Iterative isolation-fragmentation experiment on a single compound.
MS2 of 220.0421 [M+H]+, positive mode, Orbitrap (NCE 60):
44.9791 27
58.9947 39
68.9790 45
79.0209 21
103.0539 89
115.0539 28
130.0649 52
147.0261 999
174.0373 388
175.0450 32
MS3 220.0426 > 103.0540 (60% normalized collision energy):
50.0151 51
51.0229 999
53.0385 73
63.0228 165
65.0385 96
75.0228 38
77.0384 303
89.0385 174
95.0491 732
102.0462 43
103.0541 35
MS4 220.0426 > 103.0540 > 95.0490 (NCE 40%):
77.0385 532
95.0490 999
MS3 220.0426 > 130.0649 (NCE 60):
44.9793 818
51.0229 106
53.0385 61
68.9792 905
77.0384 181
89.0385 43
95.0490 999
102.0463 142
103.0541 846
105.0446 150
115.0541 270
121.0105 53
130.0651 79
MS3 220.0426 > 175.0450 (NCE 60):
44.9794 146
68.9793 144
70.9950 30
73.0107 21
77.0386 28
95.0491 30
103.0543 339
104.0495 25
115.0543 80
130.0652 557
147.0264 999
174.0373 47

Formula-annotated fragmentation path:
C11H10NO2S+ -(CHO2)-> C10H9NS+
{"formula": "C11H9NO2S", "smiles": "O=C(O)Cc1scnc1-c1ccccc1"}
